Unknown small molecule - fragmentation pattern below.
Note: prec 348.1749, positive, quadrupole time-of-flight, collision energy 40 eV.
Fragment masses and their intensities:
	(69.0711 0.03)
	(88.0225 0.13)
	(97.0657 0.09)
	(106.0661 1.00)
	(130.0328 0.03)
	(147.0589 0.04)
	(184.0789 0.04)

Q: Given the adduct [M+H]+, what is the neutral mass? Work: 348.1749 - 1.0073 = 347.1676 Da.
Taking C18H25N3O2S from the 50 candidates at 10 ppm (+2.5 ppm error, RDBE 8).
With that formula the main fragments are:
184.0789 C9H14NOS+, loss of C9H12N2O
147.0589 C5H11N2OS+, loss of C13H15NO
106.0661 C7H8N+, loss of C11H18N2O2S
97.0657 C6H9O+, loss of C12H17N3OS
88.0225 C3H6NS+, loss of C15H20N2O2
Taken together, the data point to 3-cyclopentanecarbonyl-N-methyl-N-[2-(pyridin-4-yl)ethyl]-1,3-thiazolidine-4-carboxamide (C18H25N3O2S; CN(CCc1ccncc1)C(=O)C1CSCN1C(=O)C1CCCC1).
